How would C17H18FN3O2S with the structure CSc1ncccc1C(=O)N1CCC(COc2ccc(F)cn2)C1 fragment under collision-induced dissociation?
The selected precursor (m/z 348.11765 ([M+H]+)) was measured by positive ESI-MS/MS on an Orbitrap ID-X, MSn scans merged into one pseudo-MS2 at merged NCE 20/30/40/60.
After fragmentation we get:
Big peaks at m/z 152.01629 [C7H6NOS+]	96.04420 [C5H6NO+]	348.11702 [C17H19FN3O2S+].
Mid-size peaks at m/z 124.02135 [C6H6NS+]	78.03369 [C5H4N+]	51.02287 [C4H3+]	80.04927 [C5H6N+]	235.08999 [C12H15N2OS+].
